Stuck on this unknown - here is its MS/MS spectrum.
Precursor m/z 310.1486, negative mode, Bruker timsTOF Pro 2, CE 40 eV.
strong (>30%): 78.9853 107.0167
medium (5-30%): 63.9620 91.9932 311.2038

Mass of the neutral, [M-H]- basis: 310.1486 + 1.0073 = 311.1559 Da
Formula: C16H25NO3S, +1.2 ppm, RDBE 5 (one of 25 candidates at 10 ppm).
Peak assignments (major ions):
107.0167 C3H7O2S-, loss of C13H17NO
91.9932 C2H4O2S-, loss of C14H20NO
78.9853 CH3O2S-, loss of C15H21NO
63.9620 O2S-, loss of C16H24NO
Observed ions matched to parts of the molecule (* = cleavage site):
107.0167 *C(C)S(C)(=O)=O
78.9853 *S(C)(=O)=O
It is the C16H25NO3S compound drawn as CCc1ccc(C(NC(=O)C(C)S(C)(=O)=O)C(C)C)cc1.
The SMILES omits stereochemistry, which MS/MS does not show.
